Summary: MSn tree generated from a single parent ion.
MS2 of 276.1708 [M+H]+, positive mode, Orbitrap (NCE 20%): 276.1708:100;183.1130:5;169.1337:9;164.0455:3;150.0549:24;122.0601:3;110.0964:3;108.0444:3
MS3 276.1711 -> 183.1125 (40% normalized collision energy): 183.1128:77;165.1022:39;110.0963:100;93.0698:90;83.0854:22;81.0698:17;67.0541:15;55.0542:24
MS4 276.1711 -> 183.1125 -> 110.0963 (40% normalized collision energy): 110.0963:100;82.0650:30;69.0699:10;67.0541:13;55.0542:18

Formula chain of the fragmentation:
C15H22N3O2+ -(C6H7N)-> C9H15N2O2+ -(C2H3NO2)-> C7H12N+
FORMULA	C15H21N3O2
SMILES	O=C(COCc1ccccn1)NC12CCCC1NCC2
